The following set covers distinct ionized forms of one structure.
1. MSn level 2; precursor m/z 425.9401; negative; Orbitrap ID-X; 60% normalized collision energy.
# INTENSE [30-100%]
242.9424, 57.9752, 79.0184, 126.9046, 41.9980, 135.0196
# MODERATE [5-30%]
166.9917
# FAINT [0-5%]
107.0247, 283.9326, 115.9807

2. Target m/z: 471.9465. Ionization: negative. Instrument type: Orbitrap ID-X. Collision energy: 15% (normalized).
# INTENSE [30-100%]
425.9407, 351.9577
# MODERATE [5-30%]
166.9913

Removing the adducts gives 426.9474 from 425.9401 as [M-H]-, 426.9483 from 471.9465 as [M+HCOO]-.
Question: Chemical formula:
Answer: C14H10IN3O3S
Question: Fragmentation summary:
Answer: from the [M-H]- precursor, 166.9917 C6H3N2O2S-; 135.0196 C6H3N2O2-; 126.9046 I-; 57.9752 CNS-; 41.9980 CNO-
Question: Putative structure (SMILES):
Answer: O=C(CSc1nnc(-c2ccco2)o1)Nc1ccc(I)cc1
